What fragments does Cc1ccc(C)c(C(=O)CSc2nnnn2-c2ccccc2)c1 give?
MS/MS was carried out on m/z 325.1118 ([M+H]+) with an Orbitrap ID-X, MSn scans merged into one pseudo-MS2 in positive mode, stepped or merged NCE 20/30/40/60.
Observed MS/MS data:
(44.9793 375) <CHS+>
(65.0384 180)
(79.0541 188) <C6H7+>
(91.0541 204) <C7H7+>
(105.0697 429) <C8H9+>
(117.0446 200)
(133.0647 558) <C9H9O+>
(147.0803 467) <C10H11O+>
(151.0575 1000) <C9H11S+>
(179.0525 356) <C10H11OS+>
(208.1122 194)
(325.1115 194) <C17H17N4OS+>
